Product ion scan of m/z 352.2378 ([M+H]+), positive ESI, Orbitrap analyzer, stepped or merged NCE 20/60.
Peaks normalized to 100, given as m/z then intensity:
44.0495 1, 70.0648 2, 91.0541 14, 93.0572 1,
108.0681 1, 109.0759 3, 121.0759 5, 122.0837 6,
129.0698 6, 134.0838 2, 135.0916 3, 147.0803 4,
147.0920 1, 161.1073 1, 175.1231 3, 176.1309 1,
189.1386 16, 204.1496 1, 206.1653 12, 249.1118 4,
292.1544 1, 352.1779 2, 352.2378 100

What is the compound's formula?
C22H29N3O
Can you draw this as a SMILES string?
Cc1cc(N2CCC(CNC(=O)CCCc3ccccc3)CC2)ccn1
